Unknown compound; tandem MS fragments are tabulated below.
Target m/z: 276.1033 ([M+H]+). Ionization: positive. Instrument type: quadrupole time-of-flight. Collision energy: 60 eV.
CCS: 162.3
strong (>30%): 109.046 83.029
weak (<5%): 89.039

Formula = C15H14FNO3
Smiles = CCOc1ncccc1C(=O)OCc1ccc(F)cc1
